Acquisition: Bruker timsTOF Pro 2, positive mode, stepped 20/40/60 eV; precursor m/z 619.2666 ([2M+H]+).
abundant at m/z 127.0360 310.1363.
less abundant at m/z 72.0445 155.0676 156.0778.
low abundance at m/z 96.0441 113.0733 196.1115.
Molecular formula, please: C15H17F2N3O2
Sum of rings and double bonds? 8
Compound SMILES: CCC(NC(=O)NCc1cc(C)no1)c1ccc(F)cc1F
